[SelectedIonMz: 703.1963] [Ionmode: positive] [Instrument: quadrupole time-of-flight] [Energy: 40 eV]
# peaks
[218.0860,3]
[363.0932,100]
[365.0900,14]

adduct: [2M+Na]+
formula: C14H20N4O2S2
